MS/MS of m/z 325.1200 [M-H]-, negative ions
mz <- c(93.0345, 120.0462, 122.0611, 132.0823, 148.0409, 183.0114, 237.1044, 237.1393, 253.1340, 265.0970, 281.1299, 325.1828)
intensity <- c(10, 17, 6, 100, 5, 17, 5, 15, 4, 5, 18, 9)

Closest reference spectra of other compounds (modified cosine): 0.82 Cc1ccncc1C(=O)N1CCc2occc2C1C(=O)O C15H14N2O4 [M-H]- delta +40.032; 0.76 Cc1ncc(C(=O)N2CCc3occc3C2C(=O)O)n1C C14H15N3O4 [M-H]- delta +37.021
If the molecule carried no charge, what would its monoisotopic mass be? 326.1267
Formula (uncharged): C18H18N2O4
Major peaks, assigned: 281.1299 C17H17N2O2-, 265.0970 C16H13N2O2-, 237.1393 C16H17N2-, 148.0409 C8H6NO2-, 132.0823 C9H10N-, 122.0611 C7H8NO-, 120.0462 C7H6NO-, 93.0345 C6H5O-
Proposed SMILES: Cc1nc(C2CC2)ccc1C(=O)N1CCc2occc2C1C(=O)O
Which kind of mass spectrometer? Bruker timsTOF Pro 2
Energy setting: 40 eV
CCS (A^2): 192.3
